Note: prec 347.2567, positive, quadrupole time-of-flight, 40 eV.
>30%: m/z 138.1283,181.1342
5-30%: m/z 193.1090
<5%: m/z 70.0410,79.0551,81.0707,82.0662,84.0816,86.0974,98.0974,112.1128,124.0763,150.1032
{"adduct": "[M+H]+", "neutral_mass": "346.2481", "fragments": "193.1090 C9H13N4O+; 181.1342 C10H17N2O+; 138.1283 C9H16N+", "formula": "C18H30N6O", "rdbe": "7", "smiles": "O=C(NC1CC(N2CCCCC2)C1)N1CCC(Cn2cncn2)CC1"}
